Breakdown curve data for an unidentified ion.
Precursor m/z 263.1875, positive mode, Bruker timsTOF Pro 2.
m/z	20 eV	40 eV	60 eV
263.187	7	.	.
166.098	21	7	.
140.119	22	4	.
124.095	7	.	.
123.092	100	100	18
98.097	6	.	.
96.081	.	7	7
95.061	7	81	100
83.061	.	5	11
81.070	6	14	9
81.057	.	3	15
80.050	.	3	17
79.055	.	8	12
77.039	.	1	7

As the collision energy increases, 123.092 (C7H11N2+) gives way to 95.061 (C5H7N2+) as the dominant ion.
Question: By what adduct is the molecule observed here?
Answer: [M+H]+
Question: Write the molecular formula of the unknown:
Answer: C14H22N4O
Question: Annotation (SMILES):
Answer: CC(Cc1cnn(C)c1)NC(=O)NC1CC2CC2C1
Question: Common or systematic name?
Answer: 3-{bicyclo[3.1.0]hexan-3-yl}-1-[1-(1-methyl-1H-pyrazol-4-yl)propan-2-yl]urea
